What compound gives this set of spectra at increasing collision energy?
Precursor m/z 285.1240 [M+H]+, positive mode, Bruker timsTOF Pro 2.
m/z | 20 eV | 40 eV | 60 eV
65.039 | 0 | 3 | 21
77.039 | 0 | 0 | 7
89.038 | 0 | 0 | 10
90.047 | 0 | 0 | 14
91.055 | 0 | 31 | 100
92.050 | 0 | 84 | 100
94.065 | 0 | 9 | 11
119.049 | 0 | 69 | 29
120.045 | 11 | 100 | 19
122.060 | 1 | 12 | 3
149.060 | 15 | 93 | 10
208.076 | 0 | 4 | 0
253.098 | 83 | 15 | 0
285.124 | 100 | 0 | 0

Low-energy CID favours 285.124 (C16H17N2O3+), whereas high-energy CID favours 92.050 (C6H6N+).
fragments: 253.098 C15H13N2O2+; 149.060 C9H9O2+; 122.060 C7H8NO+; 120.045 C7H6NO+; 119.049 C8H7O+; 94.065 C6H8N+; 92.050 C6H6N+; 91.055 C7H7+
formula: C16H16N2O3
smiles: O(C)C(=O)c1cccc(CNC(=O)c2cccnc2C)c1
